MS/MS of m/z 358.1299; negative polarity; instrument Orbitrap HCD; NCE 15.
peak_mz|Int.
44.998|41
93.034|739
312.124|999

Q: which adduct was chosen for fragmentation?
[M+HCOO]-
Proposed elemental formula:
C18H19NO4
Best-matching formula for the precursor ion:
C19H20NO6-
Main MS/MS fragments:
312.124 C18H18NO4-; 93.034 C6H5O-; 44.998 CHO2-
Determine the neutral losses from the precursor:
CH2O2 (formic acid from the adduct) to 312.124
Tentative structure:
c1cccc(OCCC(=O)Nc2cccc(C(=O)OCC)c2)c1
